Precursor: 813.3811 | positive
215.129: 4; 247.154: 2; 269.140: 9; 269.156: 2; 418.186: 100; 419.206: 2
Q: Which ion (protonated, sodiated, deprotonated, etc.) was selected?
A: [2M+Na]+
Q: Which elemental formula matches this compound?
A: C21H25N5O3
Q: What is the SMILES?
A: CN1CCN(c2ccc(NC(=O)CCN3C(=O)COc4ccccc43)nc2)CC1
Q: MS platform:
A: Bruker timsTOF Pro 2
Q: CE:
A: 60 eV
Q: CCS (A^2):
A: 283.3
